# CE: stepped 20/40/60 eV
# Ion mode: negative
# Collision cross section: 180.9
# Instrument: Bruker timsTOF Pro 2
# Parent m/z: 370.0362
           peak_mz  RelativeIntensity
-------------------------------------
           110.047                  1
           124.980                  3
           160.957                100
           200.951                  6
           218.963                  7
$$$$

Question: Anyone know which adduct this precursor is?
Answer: [M-H]-
Question: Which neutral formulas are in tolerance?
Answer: C15H15Cl2N3O4 (-1.3 ppm), C14H9F4N5OS (-7.9 ppm), C9H21Cl2FN3O3PS (+8.7 ppm), C11H13N7O4S2 (-9.6 ppm); 154 CHNOPSFCl formulas within 10 ppm
Question: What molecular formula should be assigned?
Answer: C15H15Cl2N3O4
Question: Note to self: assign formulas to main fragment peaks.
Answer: 200.951 C8H3Cl2O2-, 160.957 C6H3Cl2O-, 124.980 C6H2ClO-
Question: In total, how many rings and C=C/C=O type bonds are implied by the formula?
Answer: 9
Question: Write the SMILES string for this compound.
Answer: Cc1noc(C2COCCN2C(=O)COc2cc(Cl)ccc2Cl)n1
Question: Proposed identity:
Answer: 2-(2,5-dichlorophenoxy)-1-[3-(3-methyl-1,2,4-oxadiazol-5-yl)morpholin-4-yl]ethan-1-one
